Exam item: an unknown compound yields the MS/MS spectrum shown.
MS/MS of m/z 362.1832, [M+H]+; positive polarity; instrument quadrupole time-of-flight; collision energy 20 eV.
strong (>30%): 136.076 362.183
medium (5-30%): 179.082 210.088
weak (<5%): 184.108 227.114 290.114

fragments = 210.088 C9H12N3O3+; 179.082 C9H11N2O2+; 136.076 C8H10NO+
formula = C17H23N5O4
smiles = COc1cc(CCNC(=O)N2CC(C)OC(c3nc(C)no3)C2)ccn1
